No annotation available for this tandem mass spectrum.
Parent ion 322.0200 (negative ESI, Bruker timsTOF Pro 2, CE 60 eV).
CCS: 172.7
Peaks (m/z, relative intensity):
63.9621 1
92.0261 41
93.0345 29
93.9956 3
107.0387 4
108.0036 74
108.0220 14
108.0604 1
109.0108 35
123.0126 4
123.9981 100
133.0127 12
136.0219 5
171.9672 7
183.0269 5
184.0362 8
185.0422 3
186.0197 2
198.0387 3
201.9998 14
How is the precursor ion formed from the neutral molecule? [M-H]-
Formula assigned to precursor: C14H12NO4S2-
Assign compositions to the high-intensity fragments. 201.9998 C7H8NO2S2-, 184.0362 C12H8S-, 183.0269 C12H7S-, 171.9672 C6H4O2S2-, 123.9981 C6H4OS-, 108.0036 C6H4S-, 93.0345 C6H5O-, 92.0261 C6H4O-
What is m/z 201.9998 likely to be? C7H8NO2S2-
m/z 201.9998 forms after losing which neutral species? C7H4O2
Assigned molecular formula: C14H13NO4S2
What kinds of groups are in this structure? carboxylic acid, sulfonamide, benzene ring
Top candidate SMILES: O=S(=O)(NC)c1ccc(Sc2ccccc2C(=O)O)cc1
